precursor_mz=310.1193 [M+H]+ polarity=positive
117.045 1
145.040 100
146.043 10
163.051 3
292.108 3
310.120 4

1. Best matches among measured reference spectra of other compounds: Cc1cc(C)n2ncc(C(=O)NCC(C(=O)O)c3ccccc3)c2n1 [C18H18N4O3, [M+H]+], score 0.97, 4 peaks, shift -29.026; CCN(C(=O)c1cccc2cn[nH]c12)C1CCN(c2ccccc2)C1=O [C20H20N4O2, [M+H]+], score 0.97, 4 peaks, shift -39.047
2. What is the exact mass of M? 309.1113
3. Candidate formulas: C8H17FN7O3P (+1.8 ppm), C17H15N3O3 (+2.2 ppm), C8H18F3N3O6 (-8.9 ppm); 40 CHNOPSFCl formulas within 10 ppm
4. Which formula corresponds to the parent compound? C17H15N3O3
5. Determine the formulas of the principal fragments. 292.108 C17H14N3O2+, 145.040 C8H5N2O+
6. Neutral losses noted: H2O (water) to 292.108
7. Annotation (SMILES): O=C(O)CCc1ccc(NC(=O)c2cccc3cn[nH]c23)cc1
8. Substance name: 3-[4-(1H-indazole-7-amido)phenyl]propanoic acid
9. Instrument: Bruker timsTOF Pro 2
10. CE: 20 eV
11. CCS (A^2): 175.6
